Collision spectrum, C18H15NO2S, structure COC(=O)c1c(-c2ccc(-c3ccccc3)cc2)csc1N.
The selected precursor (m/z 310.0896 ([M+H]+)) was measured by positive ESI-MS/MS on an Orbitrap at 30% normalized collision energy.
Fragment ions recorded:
79.0210 <3> / 95.0126 <2> / 228.0022 <10> / 250.0687 <10> / 251.0513 <3> / 251.0765 <4> / 277.1103 <4> / 278.0636 <100> / 296.0741 <21> / 310.0891 <23>
